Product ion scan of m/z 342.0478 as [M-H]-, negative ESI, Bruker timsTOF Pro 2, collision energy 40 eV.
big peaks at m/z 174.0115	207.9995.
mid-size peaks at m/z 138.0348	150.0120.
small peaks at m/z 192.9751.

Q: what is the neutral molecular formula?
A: C17H14ClN3OS
Q: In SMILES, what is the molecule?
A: Cc1sc(CNC(=O)c2ccncc2)nc1-c1ccc(Cl)cc1
